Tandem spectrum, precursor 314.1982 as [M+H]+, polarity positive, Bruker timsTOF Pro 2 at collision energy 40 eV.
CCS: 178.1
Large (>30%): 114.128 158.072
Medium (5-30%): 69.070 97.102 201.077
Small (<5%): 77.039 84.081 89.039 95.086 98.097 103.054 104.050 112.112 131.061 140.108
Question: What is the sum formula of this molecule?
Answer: C17H23N5O
Question: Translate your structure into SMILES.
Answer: CC1CCN(C(=O)NCc2cccc(-n3cncn3)c2)C(C)C1
